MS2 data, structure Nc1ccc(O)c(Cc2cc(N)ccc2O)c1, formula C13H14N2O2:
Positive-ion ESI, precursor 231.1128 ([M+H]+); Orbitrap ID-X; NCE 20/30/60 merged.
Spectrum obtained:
67.0539 / 6; 77.0382 / 3; 93.0570 / 3; 94.0648 / 38
95.0488 / 12; 105.0443 / 4; 110.0597 / 9; 122.0597 / 100
231.1129 / 25
